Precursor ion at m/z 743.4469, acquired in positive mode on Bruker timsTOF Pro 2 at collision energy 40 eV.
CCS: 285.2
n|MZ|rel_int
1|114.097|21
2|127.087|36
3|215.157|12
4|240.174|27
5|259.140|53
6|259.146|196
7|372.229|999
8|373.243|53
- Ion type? [2M+H]+
- Which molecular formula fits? C21H29N3O3
- Output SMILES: O=C(CCc1ccccc1)N1CCC(NC(=O)N2CCC3(COC3)C2)CC1
